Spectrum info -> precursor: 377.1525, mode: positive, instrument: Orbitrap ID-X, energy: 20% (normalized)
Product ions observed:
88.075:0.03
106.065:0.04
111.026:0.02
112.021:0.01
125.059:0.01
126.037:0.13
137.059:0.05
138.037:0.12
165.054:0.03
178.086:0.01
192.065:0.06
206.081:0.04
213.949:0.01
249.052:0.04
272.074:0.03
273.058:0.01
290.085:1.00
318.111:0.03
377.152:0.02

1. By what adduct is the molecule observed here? [M+H]+
2. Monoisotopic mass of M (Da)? 376.1457
3. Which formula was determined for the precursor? C19H25N2O4S+
4. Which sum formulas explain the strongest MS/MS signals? 290.085 C15H16NO3S+, 206.081 C11H12NO3+, 192.065 C10H10NO3+, 165.054 C9H9O3+, 138.037 C7H8NS+, 137.059 C8H9O2+, 126.037 C6H8NS+, 106.065 C7H8N+
5. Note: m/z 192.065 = C10H10NO3+
6. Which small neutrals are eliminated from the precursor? C4H9NO (morpholine) to 290.085
7. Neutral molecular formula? C19H24N2O4S
8. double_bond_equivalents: 9
9. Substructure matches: amide; methoxy; tertiary amine; benzene ring; morpholine; thiophene
10. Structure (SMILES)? COc1cccc(OCC(=O)NCC(c2cccs2)N2CCOCC2)c1
